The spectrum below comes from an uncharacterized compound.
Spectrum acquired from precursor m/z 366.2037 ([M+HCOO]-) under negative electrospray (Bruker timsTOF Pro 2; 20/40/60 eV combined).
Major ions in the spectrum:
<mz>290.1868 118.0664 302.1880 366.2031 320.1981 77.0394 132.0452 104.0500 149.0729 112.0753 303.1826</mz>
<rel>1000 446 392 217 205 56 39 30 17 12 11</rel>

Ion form [M+HCOO]-; neutral M computed as 366.2037 - 44.9982 = 321.2055.
10 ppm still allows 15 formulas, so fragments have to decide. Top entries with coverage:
C17H27N3O3 +0.8 ppm, 100%
C11H28N7O2P +4.0 ppm, 77%
C10H24FN9O2 +5.6 ppm, 77%
C15H24FN7 -6.9 ppm, 100%
C13H23N9O +9.2 ppm, 100%
While C17H27N3O3 and C15H24FN7 explain an equal share of the peaks, the assignment goes to C17H27N3O3 (+0.8 ppm, RDBE 6).
Peak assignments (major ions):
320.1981 C17H26N3O3-, loss of formic acid from the adduct (CH2O2)
302.1880 C17H24N3O2-, loss of CH4O3
290.1868 C16H24N3O2-, loss of C2H4O3
132.0452 C8H6NO-, loss of C10H22N2O4
118.0664 C8H8N-, loss of C10H20N2O5
104.0500 C7H6N-, loss of C11H22N2O5
77.0394 C6H5-, loss of C12H23N3O5
Substructure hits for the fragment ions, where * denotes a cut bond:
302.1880 *CC(NC(=O)NCCN1CCOC(C)(C)C1)c1ccccc1
290.1868 *C(NC(=O)NCCN1CCOC(C)(C)C1)c1ccccc1
132.0452 *C(=O)NC(*)c1ccccc1
118.0664 *CC(N*)c1ccccc1
In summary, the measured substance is CC1(C)CN(CCNC(=O)NC(CO)c2ccccc2)CCO1, of composition C17H27N3O3.
